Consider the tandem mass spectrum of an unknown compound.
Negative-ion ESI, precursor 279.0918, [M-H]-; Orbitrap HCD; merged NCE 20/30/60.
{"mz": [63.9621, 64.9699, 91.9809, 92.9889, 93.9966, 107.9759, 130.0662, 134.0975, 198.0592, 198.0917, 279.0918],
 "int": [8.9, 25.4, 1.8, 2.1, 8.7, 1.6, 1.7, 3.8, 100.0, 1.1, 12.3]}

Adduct [M-H]- -> M = 279.0918 + 1.0073 = 280.0991 Da
We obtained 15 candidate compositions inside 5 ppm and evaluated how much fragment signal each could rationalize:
C12H16N4O2S -1.1 ppm, 99%
C6H15F3N4O5 -1.3 ppm, 67%
C9H14F2N4O4 +2.7 ppm, 68%
Note: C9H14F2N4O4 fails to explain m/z 64.9699, but C12H16N4O2S accounts for it as HO2S-.
Record: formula C12H16N4O2S; mass accuracy -1.1 ppm; RDBE 7; chosen by fragment support.
Fragment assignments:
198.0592 C9H12NO2S-, loss of C3H3N3
93.9966 CH4NO2S-, loss of C11H11N3
64.9699 HO2S-, loss of C12H14N4
63.9621 O2S-, loss of C12H15N4
Bond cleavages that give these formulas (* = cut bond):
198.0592 *N(C)S(=O)(=O)c1ccc(C)cc1C
93.9966 *N(C)S(*)(=O)=O
Correct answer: Cc1ccc(S(=O)(=O)N(C)Cc2ncn[nH]2)c(C)c1 with formula C12H16N4O2S
